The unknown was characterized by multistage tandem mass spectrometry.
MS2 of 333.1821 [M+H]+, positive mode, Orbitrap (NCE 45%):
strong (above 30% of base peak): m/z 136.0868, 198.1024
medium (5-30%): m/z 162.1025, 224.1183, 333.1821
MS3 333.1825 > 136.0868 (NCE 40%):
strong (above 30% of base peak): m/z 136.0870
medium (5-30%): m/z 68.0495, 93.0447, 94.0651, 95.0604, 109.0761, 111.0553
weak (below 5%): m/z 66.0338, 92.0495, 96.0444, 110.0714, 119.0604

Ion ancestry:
C19H21N6+ -(C12H11N3)-> C7H10N3+
Q: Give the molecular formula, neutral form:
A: C19H20N6
Q: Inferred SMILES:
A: Cc1ccnc(N2CCN(c3ccc(-c4ccccc4)nn3)CC2)n1
